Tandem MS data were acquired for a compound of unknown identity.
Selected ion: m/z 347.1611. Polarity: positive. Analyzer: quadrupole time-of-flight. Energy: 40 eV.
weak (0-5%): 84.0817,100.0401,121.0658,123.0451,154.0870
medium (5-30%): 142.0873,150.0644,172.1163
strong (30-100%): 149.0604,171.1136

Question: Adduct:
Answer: [M+H]+
Question: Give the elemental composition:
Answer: C18H22N2O5
Question: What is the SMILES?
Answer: O=C(Cc1ccc2c(c1)OCCO2)N1CCC(CN2CCOC2=O)C1
